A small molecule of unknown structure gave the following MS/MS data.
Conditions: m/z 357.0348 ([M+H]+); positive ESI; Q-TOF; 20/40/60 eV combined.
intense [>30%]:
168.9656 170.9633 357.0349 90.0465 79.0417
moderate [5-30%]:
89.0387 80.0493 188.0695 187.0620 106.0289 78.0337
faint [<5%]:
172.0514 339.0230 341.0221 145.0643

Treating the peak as [M+H]+ leaves a neutral of 357.0348 - 1.0073 = 356.0275 Da.
The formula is C16H13BrN4O (+0.7 ppm, RDBE 12).
Explained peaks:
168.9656 C7H6Br+, loss of C9H8N4O
90.0465 C7H6+, loss of C9H8BrN4O
89.0387 C7H5+, loss of C9H9BrN4O
80.0493 C5H6N+, loss of C11H8BrN3O
79.0417 C5H5N+, loss of C11H9BrN3O
Answer: C16H13BrN4O, O=C(Nc1ccnn1Cc1cccc(Br)c1)c1cccnc1
